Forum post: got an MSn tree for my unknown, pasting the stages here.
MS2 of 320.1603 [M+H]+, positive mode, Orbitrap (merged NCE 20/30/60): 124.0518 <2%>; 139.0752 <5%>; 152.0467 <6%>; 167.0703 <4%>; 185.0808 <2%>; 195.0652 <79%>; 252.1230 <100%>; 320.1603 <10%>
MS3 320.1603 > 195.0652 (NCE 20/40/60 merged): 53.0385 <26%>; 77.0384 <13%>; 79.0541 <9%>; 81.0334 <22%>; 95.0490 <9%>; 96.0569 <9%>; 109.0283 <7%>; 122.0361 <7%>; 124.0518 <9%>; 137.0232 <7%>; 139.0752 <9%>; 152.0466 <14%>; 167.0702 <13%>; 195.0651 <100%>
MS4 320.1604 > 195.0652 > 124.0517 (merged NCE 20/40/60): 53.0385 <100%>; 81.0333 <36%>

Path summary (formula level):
C16H22N3O4+ -(C6H11N3)-> C10H11O4+ -(C3H3O2)-> C7H8O2+
1. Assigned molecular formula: C16H21N3O4
2. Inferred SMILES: COc1cc(C(=O)NCCCn2ccnc2)cc(OC)c1OC
3. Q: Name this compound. N-[3-(1H-imidazol-1-yl)propyl]-3,4,5-trimethoxybenzamide
